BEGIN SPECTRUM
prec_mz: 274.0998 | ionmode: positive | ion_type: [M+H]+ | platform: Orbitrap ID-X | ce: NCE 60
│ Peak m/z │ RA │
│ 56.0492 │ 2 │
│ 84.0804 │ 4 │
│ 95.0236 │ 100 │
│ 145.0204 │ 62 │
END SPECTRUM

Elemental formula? C11H13F2N3O3
MS2 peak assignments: 145.0204 C5H3F2N2O+; 95.0236 C4H3N2O+; 84.0804 C5H10N+
Informative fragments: 84.0804 = tetrahydropyridinium (piperidine type)
SMILES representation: c1nn(C(F)F)cc1C(=O)N1CCCC(C(=O)O)C1
